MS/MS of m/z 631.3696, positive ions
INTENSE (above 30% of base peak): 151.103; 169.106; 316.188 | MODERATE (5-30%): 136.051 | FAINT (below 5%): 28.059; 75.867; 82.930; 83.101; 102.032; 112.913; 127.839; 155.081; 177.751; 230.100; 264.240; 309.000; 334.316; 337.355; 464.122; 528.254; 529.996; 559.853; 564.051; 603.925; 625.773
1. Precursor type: [2M+H]+
2. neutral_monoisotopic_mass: 315.1808
3. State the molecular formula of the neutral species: C15H21N7O
4. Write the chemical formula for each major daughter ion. 316.188 C15H22N7O+, 136.051 C6H6N3O+
5. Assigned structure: Cc1nnc2n1CC(C(=O)Nc1ccc(N(C)C)nc1)N(C)C2
6. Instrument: Bruker timsTOF Pro 2
7. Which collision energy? 60 eV
8. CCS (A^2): 236.1
